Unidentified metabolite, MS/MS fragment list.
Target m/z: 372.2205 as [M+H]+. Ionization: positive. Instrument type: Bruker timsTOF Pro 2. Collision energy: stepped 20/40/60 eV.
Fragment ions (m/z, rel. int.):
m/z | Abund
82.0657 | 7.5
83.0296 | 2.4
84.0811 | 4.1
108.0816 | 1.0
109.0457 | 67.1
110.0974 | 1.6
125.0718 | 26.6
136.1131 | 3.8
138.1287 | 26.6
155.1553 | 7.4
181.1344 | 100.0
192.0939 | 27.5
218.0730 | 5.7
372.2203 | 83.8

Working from [M+H]+: M = 372.2205 - 1.0073 = 371.2132 Da.
formula_candidates=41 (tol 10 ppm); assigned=C20H26FN5O; error=+2.9 ppm; rdbe=10
Going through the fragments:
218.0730 C11H9FN3O+, loss of C9H18N2
192.0939 C10H11FN3+, loss of C10H16N2O
181.1344 C10H17N2O+, loss of C10H10FN3
155.1553 C9H19N2+, loss of C11H8FN3O
138.1287 C9H16N+, loss of C11H11FN4O
125.0718 C6H9N2O+, loss of C14H18FN3
109.0457 C7H6F+, loss of C13H21N5O; fluorobenzyl
84.0811 C5H10N+, loss of C15H17FN4O; tetrahydropyridinium (piperidine type)
82.0657 C5H8N+, loss of C15H19FN4O
Matched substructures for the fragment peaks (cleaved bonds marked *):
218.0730 *C(=O)Nc1ccnn1Cc1ccc(F)cc1
192.0939 *Nc1ccnn1Cc1ccc(F)cc1
181.1344 *C(=O)NC1CCN(CC(=C)C)CC1
155.1553 *NC1CCN(CC(=C)C)CC1
Thus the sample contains 3-{1-[(4-fluorophenyl)methyl]-1H-pyrazol-5-yl}-1-[1-(2-methylprop-2-en-1-yl)piperidin-4-yl]urea (C20H26FN5O), drawn as C=C(C)CN1CCC(NC(=O)Nc2ccnn2Cc2ccc(F)cc2)CC1.
